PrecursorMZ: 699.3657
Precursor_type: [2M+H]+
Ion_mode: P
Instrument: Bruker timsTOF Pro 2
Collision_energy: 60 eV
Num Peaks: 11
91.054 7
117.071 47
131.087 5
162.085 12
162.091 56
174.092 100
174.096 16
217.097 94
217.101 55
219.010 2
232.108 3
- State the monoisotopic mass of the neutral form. 349.1790
- From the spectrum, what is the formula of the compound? C21H23N3O2
- Indicative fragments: 91.054 = benzyl/tropylium
- Rings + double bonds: 12
- Which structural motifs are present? lactam; urea; benzene ring
- Which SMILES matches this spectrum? O=C1CCCN1c1ccc(CNC(=O)N2CCC2c2ccccc2)cc1
- Compound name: N-{[4-(2-oxopyrrolidin-1-yl)phenyl]methyl}-2-phenylazetidine-1-carboxamide
